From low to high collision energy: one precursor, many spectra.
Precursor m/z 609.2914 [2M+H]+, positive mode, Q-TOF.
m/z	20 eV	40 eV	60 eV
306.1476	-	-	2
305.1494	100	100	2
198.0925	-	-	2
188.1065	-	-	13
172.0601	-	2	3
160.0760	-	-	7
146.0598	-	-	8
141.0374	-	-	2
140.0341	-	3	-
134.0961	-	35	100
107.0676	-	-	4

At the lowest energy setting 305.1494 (C16H21N2O4+) is the base peak; at the highest, 134.0961 (C9H12N+) is.
formula	C16H20N2O4
smiles	CCc1ccc(N2CC(C(=O)NCC(=O)OC)CC2=O)cc1
name	methyl 2-{[1-(4-ethylphenyl)-5-oxopyrrolidin-3-yl]formamido}acetate
